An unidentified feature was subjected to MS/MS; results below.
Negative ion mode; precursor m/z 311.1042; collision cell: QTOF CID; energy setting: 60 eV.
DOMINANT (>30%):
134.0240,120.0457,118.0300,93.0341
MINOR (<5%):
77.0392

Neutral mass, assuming [M-H]-: 311.1042 + 1.0073 = 312.1115 Da.
Accurate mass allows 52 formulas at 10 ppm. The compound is C17H16N2O4 (+1.5 ppm, 11 rings plus double bonds).
Proposed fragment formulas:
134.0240 C7H4NO2-, loss of C10H11NO2
120.0457 C7H6NO-, loss of C10H9NO3
118.0300 C7H4NO-, loss of C10H11NO3
93.0341 C6H5O-, loss of C11H10N2O3
77.0392 C6H5-, loss of C11H10N2O4
Structural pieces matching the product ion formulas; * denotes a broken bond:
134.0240 *n1c(=O)oc2ccccc21
120.0457 *NCc1ccccc1O*
118.0300 *NCc1ccccc1O*
93.0341 *Oc1ccccc1*
Taken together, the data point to COc1ccccc1CNC(=O)Cn1c(=O)oc2ccccc21 (C17H16N2O4).
